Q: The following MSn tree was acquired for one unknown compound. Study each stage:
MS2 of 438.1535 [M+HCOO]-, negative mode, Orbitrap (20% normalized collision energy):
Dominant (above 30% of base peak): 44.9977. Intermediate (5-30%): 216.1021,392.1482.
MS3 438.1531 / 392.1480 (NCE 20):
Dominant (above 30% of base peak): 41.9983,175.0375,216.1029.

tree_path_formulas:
C22H23F3NO5-, minus CH2O2 gives C21H21F3NO3-
1. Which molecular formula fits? C21H22F3NO3
2. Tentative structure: O=C(Cc1ccc(OC(F)(F)F)cc1)NC1CCC(O)(c2ccccc2)CC1
